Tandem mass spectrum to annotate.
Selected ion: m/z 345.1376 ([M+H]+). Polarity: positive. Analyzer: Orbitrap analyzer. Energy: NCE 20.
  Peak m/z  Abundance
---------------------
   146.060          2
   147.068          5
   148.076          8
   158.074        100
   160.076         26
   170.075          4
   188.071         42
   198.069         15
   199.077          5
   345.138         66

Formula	C17H20N4O2S
Smiles	C(C)(C)Cc1nnc(NC(=O)COc2cccc3c2ccn3C)s1
